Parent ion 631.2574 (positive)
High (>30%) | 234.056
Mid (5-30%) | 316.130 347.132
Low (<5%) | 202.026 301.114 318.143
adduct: [2M+H]+
formula: C13H21N3O4S
rdbe: 5
smiles: CCN(C1CCCCC1)S(=O)(=O)c1cc(C(=O)OC)n[nH]1
name: methyl 5-[cyclohexyl(ethyl)sulfamoyl]-1H-pyrazole-3-carboxylate
instrument: Bruker timsTOF Pro 2
collision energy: 20 eV
ccs: 240.7
